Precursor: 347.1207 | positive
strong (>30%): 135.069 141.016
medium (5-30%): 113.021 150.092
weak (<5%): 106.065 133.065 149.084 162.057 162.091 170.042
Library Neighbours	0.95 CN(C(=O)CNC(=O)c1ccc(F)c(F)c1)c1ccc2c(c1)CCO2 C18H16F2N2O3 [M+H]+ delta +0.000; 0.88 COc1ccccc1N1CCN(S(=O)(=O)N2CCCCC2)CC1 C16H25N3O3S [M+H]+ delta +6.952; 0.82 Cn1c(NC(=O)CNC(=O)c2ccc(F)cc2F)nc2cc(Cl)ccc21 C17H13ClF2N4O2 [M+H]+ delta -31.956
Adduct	[M+H]+
Candidate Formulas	C18H16F2N2O3 (+1.5 ppm), C16H18F4N2S (+2.1 ppm), C16H21F2O4P (-3.3 ppm), C12H19ClN6O4 (-6.4 ppm); 88 CHNOPSFCl formulas within 10 ppm
Formula	C18H16F2N2O3
Fragments	170.042 C8H6F2NO+; 141.016 C7H3F2O+; 113.021 C6H3F2+
Smiles	CN(C(=O)CNC(=O)c1cc(F)cc(F)c1)c1ccc2c(c1)CCO2
Name	2-[(3,5-difluorophenyl)formamido]-N-(2,3-dihydro-1-benzofuran-5-yl)-N-methylacetamide
Instrument	Bruker timsTOF Pro 2
Collision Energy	40 eV
Ccs	183.2
